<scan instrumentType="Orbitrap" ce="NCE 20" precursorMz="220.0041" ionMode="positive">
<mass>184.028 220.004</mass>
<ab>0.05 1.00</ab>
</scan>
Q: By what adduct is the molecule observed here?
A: [M+H]+
Q: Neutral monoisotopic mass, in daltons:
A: 218.9966
Q: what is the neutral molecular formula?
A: C7H7Cl2N3O
Q: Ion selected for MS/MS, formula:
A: C7H8Cl2N3O+
Q: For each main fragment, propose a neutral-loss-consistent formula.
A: 184.028 C7H7ClN3O+
Q: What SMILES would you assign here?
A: CN1CCOc2c(Cl)nnc(Cl)c21
Q: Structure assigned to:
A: 5,8-DICHLORO-3,4-DIHYDRO-4-METHYL-2H-PYRIDAZINO[4,5-B][1,4]OXAZINE
